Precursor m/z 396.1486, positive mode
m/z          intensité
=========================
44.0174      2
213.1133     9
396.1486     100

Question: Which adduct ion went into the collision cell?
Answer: [M+H]+
Question: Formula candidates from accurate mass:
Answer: C10H25ClF2N7O3P (0.0 ppm), C20H21N5O2S (-0.7 ppm), C15H24F3N5S2 (-3.0 ppm), C13H27F2NO8S (-3.1 ppm), C14H26ClN5O4S (+4.9 ppm); 60 CHNOPSFCl formulas within 5 ppm
Question: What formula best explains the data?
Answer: C20H21N5O2S
Question: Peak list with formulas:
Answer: 213.1133 C12H13N4+
Question: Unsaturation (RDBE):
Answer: 13
Question: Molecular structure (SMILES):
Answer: CC(Nc1nc(-c2cccnc2)nc2c1CCC2)c1cccc(S(N)(=O)=O)c1
Question: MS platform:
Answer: Orbitrap ID-X
Question: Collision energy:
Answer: 20% (normalized)
